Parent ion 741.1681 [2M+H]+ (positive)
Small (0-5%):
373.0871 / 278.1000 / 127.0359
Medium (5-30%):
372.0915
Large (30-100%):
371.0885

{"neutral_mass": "370.0799", "formula": "C16H16F2N2O4S", "precursor_ion": "C32H33F4N4O8S2+", "instrument": "Bruker timsTOF Pro 2", "collision_energy": "20 eV", "ccs": "248.1"}
